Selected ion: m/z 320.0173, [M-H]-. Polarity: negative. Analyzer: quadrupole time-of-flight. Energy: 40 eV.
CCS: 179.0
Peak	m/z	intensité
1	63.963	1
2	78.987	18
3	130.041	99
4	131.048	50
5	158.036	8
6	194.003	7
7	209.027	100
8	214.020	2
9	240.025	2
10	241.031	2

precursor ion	C13H10N3O3S2-
formula	C13H11N3O3S2
groups	aniline nitrogen; sulfonamide; benzene ring; thiophene
smiles	CS(=O)(=O)Nc1ccc(-c2noc(-c3ccsc3)n2)cc1
